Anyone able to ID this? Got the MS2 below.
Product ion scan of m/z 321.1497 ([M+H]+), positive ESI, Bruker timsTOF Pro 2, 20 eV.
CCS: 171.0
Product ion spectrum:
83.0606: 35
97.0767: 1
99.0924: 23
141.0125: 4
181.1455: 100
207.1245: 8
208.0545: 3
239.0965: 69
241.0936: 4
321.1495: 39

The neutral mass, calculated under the [M+H]+ assumption, is 321.1497 - 1.0073 = 320.1424 Da.
Elemental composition C14H20N6OS (+1.5 ppm, RDBE 8), picked from 41 formulas within 10 ppm.
Proposed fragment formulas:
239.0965 C10H15N4OS+, loss of C4H6N2
207.1245 C10H15N4O+, loss of C4H6N2S
181.1455 C9H17N4+, loss of C5H4N2OS
141.0125 C5H5N2OS+, loss of C9H16N4
99.0924 C5H11N2+, loss of C9H10N4OS
83.0606 C4H7N2+, loss of C10H14N4OS
Observed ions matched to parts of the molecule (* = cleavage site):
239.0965 *C1CN(C(=O)NCc2cscn2)CCN1C
207.1245 *C(=O)N1CCN(C)C(c2nccn2C)C1
181.1455 *N1CCN(C)C(c2nccn2C)C1
141.0125 *C(=O)NCc1cscn1
Compound: c1cn(C)c(C2CN(C(=O)NCc3cscn3)CCN2C)n1; Formula: C14H20N6OS
